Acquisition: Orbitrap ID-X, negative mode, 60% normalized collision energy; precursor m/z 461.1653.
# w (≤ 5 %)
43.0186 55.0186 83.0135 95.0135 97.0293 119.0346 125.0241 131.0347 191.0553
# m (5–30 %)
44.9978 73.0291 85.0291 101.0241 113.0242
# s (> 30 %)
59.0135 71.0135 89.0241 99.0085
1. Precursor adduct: [M+HCOO]-
2. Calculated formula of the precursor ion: C20H29O12-
3. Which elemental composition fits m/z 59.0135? C2H3O2-
4. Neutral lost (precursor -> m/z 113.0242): C15H24O9
5. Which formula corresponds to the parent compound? C19H28O10
6. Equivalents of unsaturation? 6
7. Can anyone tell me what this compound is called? Icariside D1
8. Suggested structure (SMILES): C(Cc1ccccc1)OC1OC(COC2OCC(O)(CO)C2O)C(O)C(O)C1O
